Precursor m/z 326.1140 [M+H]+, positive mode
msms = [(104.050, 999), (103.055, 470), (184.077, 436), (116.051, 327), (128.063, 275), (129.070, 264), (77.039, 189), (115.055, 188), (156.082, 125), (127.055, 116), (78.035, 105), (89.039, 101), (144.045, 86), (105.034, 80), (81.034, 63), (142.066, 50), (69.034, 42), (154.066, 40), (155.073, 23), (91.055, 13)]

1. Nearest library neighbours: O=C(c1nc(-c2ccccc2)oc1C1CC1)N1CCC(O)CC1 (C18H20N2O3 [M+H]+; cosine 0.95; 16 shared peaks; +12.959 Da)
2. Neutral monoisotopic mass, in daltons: 325.1063
3. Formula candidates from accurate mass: C17H15N3O4 (+1.4 ppm), C15H20FN3S2 (-4.8 ppm), C14H19N3O4S (-8.9 ppm); 55 CHNOPSFCl formulas within 10 ppm
4. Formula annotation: C17H15N3O4
5. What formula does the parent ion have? C17H16N3O4+
6. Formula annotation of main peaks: 184.077 C12H10NO+; 116.051 C8H6N+; 77.039 C6H5+
7. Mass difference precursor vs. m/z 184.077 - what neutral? C5H6N2O3
8. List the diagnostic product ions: 77.039 = phenyl
9. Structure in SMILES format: c1(C2CC2)oc(-c2ccccc2)nc1C(=O)OCc1nonc1C
10. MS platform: Bruker timsTOF Pro 2
11. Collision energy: 60 eV
12. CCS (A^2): 178.0
